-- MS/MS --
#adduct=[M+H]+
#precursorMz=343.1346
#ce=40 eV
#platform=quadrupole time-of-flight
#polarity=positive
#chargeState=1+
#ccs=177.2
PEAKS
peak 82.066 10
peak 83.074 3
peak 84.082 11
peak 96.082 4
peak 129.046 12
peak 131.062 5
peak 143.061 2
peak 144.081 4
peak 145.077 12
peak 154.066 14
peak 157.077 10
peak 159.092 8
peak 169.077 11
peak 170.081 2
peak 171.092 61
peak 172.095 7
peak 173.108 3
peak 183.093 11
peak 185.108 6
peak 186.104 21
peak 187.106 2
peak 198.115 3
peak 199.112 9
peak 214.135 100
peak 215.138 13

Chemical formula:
C16H18N6OS
Name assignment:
2-[4-(2-cyanophenyl)-1,4-diazepan-1-yl]-N-(1,3,4-thiadiazol-2-yl)acetamide
Annotated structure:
N#Cc1ccccc1N1CCCN(CC(=O)Nc2nncs2)CC1
